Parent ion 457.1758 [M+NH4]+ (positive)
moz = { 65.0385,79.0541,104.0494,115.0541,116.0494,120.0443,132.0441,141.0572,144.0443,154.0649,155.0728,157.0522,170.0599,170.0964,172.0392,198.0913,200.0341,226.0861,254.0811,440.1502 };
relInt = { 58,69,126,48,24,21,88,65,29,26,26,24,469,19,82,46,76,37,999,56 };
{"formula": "C27H21NO5", "precursor_ion": "C27H25N2O5+", "smiles": "O=C(OCC(=O)c1cccc2ccccc12)c1cccc(N2C(=O)C3CC=CCC3C2=O)c1", "instrument": "Orbitrap ID-X, MSn scans merged into one pseudo-MS2", "collision_energy": "stepped or merged NCE 15/20/40/60"}
